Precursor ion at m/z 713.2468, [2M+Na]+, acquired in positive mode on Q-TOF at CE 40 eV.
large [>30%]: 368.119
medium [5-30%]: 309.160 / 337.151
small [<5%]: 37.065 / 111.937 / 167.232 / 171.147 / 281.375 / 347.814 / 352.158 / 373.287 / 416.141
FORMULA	C15H18F3N3O3
RDBE	7
SMILES	COC1CCCCN(CC(=O)Nc2ccc(C(F)(F)F)nc2)C1=O
